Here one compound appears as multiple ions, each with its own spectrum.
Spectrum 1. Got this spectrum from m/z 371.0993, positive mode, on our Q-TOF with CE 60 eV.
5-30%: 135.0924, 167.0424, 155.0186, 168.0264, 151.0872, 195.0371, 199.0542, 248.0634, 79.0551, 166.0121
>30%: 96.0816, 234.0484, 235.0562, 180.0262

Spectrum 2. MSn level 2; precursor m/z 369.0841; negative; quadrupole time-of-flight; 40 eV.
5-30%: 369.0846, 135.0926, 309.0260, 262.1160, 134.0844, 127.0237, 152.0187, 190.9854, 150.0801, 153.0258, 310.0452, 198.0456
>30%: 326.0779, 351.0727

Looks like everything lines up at 370.0920 from 371.0993 as [M+H]+; 370.0914 from 369.0841 as [M-H]- neutral.
- Which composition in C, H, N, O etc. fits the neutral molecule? C15H16F2N4O3S
- Structure, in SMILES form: CC1CCCc2nc(S(=O)(=O)Nc3cc(F)c(F)cc3C(N)=O)cn21
